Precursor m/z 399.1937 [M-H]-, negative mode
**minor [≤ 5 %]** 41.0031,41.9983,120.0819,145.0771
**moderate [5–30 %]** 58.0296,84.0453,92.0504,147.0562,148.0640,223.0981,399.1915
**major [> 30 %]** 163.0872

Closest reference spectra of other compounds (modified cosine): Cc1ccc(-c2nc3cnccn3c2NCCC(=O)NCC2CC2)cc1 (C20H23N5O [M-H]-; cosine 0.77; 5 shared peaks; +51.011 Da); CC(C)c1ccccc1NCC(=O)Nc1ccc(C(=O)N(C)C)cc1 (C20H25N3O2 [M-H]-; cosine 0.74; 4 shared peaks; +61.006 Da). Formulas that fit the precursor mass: C23H24N6O (-0.5 ppm), C19H35ClF2O2S (-1.1 ppm), C15H26ClFN10 (-1.2 ppm), C21H33ClO5 (-1.7 ppm), C19H32ClF3O3 (+4.4 ppm); 44 CHNOPSFCl formulas within 5 ppm. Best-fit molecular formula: C23H24N6O. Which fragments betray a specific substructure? 41.9983 = cyanate. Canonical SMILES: Cc1ccc(-c2nc3cnccn3c2NCCC(=O)NC(C)c2ccccn2)cc1. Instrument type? Orbitrap ID-X, MSn scans merged into one pseudo-MS2. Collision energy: NCE 20/30/40/60 merged.
